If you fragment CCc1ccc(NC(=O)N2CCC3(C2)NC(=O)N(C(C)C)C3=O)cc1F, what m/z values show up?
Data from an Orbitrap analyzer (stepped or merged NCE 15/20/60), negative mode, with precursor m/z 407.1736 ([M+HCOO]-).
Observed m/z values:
m/z:
196.109; 361.168; 153.066; 41.998; 166.074
height:
100; 45; 43; 5; 3
